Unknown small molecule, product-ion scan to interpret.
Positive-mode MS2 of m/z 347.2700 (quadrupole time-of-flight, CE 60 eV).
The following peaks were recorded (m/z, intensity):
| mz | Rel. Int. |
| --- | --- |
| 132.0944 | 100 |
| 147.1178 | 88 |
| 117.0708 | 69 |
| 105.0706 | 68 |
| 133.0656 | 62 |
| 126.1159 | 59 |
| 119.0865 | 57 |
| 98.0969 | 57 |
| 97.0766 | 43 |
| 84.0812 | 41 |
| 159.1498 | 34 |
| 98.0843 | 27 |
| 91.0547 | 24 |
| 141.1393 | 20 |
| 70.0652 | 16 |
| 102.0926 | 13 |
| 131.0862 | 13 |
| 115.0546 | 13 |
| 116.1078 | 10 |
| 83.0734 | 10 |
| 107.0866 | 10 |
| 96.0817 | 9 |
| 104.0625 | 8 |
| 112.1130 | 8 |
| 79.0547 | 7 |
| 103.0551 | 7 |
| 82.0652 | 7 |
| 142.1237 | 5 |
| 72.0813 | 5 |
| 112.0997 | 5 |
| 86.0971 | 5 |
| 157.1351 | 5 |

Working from [M+H]+: M = 347.2700 - 1.0073 = 346.2627 Da.
How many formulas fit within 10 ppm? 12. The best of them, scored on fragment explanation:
C21H34N2O2 +2.0 ppm, 100%
C14H31FN8O +6.5 ppm, 56%
C17H30N8 +9.8 ppm, 89%
m/z 133.0656 fits C21H34N2O2 (as C9H9O+) and rules out C17H30N8.
Taking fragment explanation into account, C21H34N2O2 ranks highest (+2.0 ppm; RDBE 6).
Reading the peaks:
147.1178 C11H15+, loss of C10H20N2O2
133.0656 C9H9O+, loss of C12H26N2O
132.0944 C10H12+, loss of C11H23N2O2
126.1159 C7H14N2+, loss of C14H21O2
119.0865 C9H11+, loss of C12H24N2O2
117.0708 C9H9+, loss of C12H26N2O2
105.0706 C8H9+, loss of C13H26N2O2
98.0969 C6H12N+, loss of C15H23NO2
97.0766 C5H9N2+, loss of C16H26O2
Rough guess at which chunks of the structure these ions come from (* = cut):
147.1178 *Cc1ccc(C(C)(C)C)cc1
133.0656 *C(=O)CCc1ccc(*)cc1
132.0944 *c1ccc(C(C)(C)C)cc1
105.0706 *CCc1ccc(*)cc1
Spectrum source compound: CC(O)CN1CCN(C(=O)CCc2ccc(C(C)(C)C)cc2)C(C)C1, C21H34N2O2.
